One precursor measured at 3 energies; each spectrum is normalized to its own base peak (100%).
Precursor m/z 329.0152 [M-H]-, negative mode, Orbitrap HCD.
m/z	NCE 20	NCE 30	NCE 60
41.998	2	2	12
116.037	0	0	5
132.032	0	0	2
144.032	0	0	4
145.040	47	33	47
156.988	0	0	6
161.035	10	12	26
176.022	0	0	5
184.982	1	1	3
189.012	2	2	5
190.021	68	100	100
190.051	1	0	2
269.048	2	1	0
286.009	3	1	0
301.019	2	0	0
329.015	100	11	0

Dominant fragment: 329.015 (C16H10ClN2O2S-) at low energy, 190.021 (C9H6N2OS-) at high energy.
Q: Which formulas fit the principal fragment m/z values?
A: 190.021 C9H6N2OS-, 145.040 C8H5N2O-, 41.998 CNO-
Q: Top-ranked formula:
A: C16H11ClN2O2S
Q: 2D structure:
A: O=C(CSc1nc(=O)c2ccccc2[nH]1)c1ccc(Cl)cc1
